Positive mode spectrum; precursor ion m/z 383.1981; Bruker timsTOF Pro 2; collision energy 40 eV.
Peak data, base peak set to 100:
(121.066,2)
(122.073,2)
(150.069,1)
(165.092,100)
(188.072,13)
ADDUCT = [M+H]+
NEUTRAL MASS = 382.1893
PRECURSOR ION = C22H27N2O4+
DIAGNOSTIC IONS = 121.066 = methoxybenzyl
FORMULA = C22H26N2O4
GROUPS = amide; lactam; methoxy; benzene ring
SMILES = COc1cc(C)c(CN(C)C(=O)c2ccc3c(c2)CCCC(=O)N3)cc1OC
NAME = N-[(4,5-dimethoxy-2-methylphenyl)methyl]-N-methyl-2-oxo-2,3,4,5-tetrahydro-1H-1-benzazepine-7-carboxamide
